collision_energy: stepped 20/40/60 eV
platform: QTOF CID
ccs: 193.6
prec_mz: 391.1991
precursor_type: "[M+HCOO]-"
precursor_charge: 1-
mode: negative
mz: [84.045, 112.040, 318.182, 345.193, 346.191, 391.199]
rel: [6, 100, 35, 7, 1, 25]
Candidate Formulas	C9H28FN8O3P (+0.9 ppm), C18H26N4O3 (+1.2 ppm), C17H31ClN2O3 (-4.1 ppm), C16H23FN8 (-6.0 ppm), C18H26F4N2 (-6.7 ppm); 28 CHNOPSFCl formulas within 10 ppm
Formula	C18H26N4O3
Smiles	CNC(=O)C1CC(=O)N(C2CN(C(=O)CC3(C#N)CCCCC3)C2)C1
